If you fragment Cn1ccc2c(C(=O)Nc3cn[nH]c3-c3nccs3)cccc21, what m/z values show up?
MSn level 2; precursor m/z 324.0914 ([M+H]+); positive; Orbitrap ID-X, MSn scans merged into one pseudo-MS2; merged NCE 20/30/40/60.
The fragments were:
51.023; 0.097
53.039; 0.038
77.038; 0.144 = C6H5+
95.049; 0.462
102.046; 0.045
103.054; 0.351
105.045; 0.064
128.049; 0.053 = C9H6N+
130.065; 0.329 = C9H8N+
146.060; 0.030 = C9H8NO+
148.075; 0.319
158.060; 1.000 = C10H8NO+
